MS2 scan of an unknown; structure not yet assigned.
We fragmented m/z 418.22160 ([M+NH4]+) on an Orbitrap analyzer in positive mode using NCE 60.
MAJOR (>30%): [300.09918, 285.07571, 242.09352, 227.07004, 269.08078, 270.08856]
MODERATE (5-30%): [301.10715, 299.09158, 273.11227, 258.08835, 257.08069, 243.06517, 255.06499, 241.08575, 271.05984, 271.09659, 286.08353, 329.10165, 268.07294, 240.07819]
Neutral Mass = 400.1886
Precursor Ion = C23H32NO6+
Fragments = 301.10715 C17H17O5+, 300.09918 C17H16O5+, 299.09158 C17H15O5+, 285.07571 C16H13O5+, 273.11227 C16H17O4+, 270.08856 C16H14O4+, 269.08078 C16H13O4+, 242.09352 C15H14O3+
Formula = C23H28O6
Rdbe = 10
Class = Phenylpropanoids and polyketides > Tannins > Hydrolyzable tannins
Np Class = Shikimates and Phenylpropanoids; Lignans
Groups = methoxy, benzene ring
Smiles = COc1cc2c(c(OC)c1OC)-c1c(cc3c(c1OC)OCO3)CC(C)C(C)C2
Name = Schisandrin B
